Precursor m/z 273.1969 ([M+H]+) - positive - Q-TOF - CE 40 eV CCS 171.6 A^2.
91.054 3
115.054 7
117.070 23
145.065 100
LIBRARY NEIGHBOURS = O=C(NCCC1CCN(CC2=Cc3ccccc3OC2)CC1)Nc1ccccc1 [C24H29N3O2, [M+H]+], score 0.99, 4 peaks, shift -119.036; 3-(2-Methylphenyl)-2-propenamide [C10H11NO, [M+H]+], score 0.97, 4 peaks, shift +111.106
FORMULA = C17H24N2O
DIAGNOSTIC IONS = 91.054 = benzyl/tropylium
SMILES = C(CNC(=O)c1ccc2c(c1)CCC2)(C1CC1)N(C)C
